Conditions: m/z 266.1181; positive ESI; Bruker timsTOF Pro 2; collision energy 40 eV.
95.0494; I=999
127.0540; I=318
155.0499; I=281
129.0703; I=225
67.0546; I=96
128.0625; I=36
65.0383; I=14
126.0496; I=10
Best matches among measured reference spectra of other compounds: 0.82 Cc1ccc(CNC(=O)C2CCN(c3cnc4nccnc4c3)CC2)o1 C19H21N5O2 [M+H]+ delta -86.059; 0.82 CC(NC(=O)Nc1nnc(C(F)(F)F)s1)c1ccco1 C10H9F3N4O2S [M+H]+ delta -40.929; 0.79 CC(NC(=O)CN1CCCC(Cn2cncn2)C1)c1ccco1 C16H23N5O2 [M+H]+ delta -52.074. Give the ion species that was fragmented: [M+H]+. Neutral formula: C17H15NO2. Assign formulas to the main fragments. 155.0499 C11H7O+, 129.0703 C10H9+, 128.0625 C10H8+, 127.0540 C10H7+, 95.0494 C6H7O+, 67.0546 C5H7+. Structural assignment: CC(NC(=O)c1ccc2ccccc2c1)c1ccco1. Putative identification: N-[1-(furan-2-yl)ethyl]naphthalene-2-carboxamide.
